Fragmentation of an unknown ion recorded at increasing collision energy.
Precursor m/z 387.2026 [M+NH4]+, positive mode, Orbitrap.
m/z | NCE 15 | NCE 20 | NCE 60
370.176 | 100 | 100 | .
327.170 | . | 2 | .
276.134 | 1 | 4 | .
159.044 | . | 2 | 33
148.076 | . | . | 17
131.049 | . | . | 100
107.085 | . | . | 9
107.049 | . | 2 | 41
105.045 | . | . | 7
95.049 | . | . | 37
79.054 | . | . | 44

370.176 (C20H24N3O4+) dominates at low energy and 131.049 (C9H7O+) at high energy.
1. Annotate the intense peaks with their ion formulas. 370.176 C20H24N3O4+; 159.044 C10H7O2+; 148.076 C9H10NO+; 131.049 C9H7O+; 107.049 C7H7O+; 95.049 C6H7O+; 79.054 C6H7+
2. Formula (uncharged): C20H23N3O4
3. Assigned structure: c12ccccc1C1(CCO2)NC(=O)N(CCCC2(C#N)CCOCC2)C1=O
